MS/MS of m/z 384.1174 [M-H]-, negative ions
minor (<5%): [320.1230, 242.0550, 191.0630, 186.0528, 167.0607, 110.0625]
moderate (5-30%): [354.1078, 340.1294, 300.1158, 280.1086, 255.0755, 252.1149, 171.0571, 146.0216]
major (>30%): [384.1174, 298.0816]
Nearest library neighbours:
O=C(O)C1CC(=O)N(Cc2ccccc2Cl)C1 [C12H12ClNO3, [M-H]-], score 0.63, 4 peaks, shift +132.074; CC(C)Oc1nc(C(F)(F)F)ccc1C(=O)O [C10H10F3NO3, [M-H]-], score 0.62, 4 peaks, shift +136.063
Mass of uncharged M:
385.1249
Possible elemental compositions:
C17H18F3N3O4 (-0.7 ppm), C13H25FN3O5PS (+2.6 ppm), C16H16FN9S (+3.5 ppm), C23H16FN3O2 (+5.2 ppm); 122 CHNOPSFCl formulas within 10 ppm
What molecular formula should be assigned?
C17H18F3N3O4
Assign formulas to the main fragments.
354.1078 C16H15F3N3O3-, 300.1158 C16H15FN3O2-, 298.0816 C13H11F3N3O2-
Can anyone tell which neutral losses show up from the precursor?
CH2O (formaldehyde) to 354.1078
Inferred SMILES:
O=C(O)C1CC(=O)N(C2CCN(C(=O)c3ncccc3C(F)(F)F)CC2)C1
MS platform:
Bruker timsTOF Pro 2
Which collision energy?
40 eV
Collision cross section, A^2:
191.9
